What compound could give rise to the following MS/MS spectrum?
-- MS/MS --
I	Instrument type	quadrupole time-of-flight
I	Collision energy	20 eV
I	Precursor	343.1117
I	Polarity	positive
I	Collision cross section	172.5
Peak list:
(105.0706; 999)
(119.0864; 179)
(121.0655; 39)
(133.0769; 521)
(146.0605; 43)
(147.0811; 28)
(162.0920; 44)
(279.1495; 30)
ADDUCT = [M+H]+
NEUTRAL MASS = 342.1038
PRECURSOR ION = C18H19N2O3S+
FRAGMENTS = 133.0769 C8H9N2+; 105.0706 C8H9+
FORMULA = C18H18N2O3S
RDBE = 11
GROUPS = benzene ring
SMILES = Cc1ccc(-c2noc(CS(=O)(=O)Cc3cccc(C)c3)n2)cc1
